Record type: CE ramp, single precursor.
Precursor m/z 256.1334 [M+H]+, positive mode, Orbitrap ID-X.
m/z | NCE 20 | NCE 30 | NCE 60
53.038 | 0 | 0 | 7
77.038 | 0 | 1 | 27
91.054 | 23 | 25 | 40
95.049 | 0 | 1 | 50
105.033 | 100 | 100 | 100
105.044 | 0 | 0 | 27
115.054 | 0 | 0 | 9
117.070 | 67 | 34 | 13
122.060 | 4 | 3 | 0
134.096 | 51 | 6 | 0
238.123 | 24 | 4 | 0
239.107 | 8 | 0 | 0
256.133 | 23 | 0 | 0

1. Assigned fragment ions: 238.123 C16H16NO+; 134.096 C9H12N+; 117.070 C9H9+; 105.033 C7H5O+; 91.054 C7H7+; 77.038 C6H5+
2. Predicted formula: C16H17NO2
3. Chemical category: Benzenoids > Benzene and substituted derivatives > Phenethylamines
4. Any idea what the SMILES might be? O=C(NC(CO)Cc1ccccc1)c1ccccc1
5. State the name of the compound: N-benzoylphenylalaninol
